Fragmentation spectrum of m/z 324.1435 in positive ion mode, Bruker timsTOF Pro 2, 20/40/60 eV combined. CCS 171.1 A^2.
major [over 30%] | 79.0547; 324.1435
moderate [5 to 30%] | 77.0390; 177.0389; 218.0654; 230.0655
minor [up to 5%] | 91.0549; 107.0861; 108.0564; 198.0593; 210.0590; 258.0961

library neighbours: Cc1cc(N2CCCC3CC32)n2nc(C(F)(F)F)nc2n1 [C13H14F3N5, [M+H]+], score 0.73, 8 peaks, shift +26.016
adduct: [M+H]+
formula: C15H16F3N5
precursor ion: C15H17F3N5+
fragments: 230.0655 C8H7F3N5+, 218.0654 C7H7F3N5+, 91.0549 C7H7+, 79.0547 C6H7+, 77.0390 C6H5+
groups: pyrimidine; trifluoromethyl
smiles: Cc1cc(N2CC3C4CCC(C4)C32)n2nc(C(F)(F)F)nc2n1
